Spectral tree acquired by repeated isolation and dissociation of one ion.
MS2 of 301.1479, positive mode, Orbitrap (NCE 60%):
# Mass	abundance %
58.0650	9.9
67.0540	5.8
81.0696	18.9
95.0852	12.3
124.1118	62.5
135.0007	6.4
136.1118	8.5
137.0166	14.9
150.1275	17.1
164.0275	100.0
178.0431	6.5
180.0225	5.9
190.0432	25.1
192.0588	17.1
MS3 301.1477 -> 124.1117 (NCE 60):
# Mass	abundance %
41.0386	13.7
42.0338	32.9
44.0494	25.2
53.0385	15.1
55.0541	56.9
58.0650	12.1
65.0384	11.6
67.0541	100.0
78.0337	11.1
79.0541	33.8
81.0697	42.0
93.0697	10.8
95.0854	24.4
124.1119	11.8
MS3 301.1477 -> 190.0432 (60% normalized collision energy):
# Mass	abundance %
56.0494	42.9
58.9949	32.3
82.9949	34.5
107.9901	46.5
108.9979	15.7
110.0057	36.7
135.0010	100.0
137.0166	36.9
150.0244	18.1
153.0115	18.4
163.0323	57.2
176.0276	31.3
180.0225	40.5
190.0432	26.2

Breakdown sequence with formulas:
C16H21N4S+ -(C8H7N3S)-> C8H14N+
C16H21N4S+ -(C7H13N)-> C9H8N3S+
Question: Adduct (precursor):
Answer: [M+H]+
Question: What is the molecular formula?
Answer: C16H20N4S
Question: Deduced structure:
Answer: c1cc2sc(N3CC(N4CC5CCCC5C4)C3)nc2cn1
